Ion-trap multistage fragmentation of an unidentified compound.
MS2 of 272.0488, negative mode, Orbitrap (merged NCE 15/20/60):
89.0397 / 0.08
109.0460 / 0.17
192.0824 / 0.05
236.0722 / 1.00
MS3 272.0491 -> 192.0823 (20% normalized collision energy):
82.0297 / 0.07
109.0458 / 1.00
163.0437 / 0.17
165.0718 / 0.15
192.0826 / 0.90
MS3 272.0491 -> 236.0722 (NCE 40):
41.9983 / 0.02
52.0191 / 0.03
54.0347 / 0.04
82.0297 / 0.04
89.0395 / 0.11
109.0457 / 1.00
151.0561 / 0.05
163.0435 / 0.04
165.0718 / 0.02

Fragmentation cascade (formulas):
C12H12ClFNO3- -(CHClO2)-> C11H11FNO-
C12H12ClFNO3- -(ClH)-> C12H11FNO3-
Ionized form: [M+Cl]-. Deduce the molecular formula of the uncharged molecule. C12H12FNO3. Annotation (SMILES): Cc1cc(F)cc(C(=O)NC2(C(=O)O)CC2)c1.
